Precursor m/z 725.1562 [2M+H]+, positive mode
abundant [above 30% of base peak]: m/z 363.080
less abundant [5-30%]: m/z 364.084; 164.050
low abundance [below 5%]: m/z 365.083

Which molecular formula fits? C17H15FN2O4S. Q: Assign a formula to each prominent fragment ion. 164.050 C9H7FNO+. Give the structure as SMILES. CS(=O)(=O)c1ccccc1NC(=O)C1CC(=O)Nc2cc(F)ccc21. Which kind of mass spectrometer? Bruker timsTOF Pro 2. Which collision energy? 20 eV. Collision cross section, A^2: 235.1.
